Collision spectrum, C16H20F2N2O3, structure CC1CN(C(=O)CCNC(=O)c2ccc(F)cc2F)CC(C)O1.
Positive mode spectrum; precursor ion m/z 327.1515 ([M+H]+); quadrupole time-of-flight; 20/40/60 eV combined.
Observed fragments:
strong (>30%): 141.0152 [C7H3F2O+] 212.0523 [C10H8F2NO2+] 116.1075 [C6H14NO+]
medium (5-30%): 170.0416 [C8H6F2NO+] 113.0202 [C6H3F2+] 327.1521 [C16H21F2N2O3+] 98.0969 [C6H12N+] 170.1180 [C9H16NO2+]
weak (<5%): 158.0416 [C7H6F2NO+]
CCS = 177.1
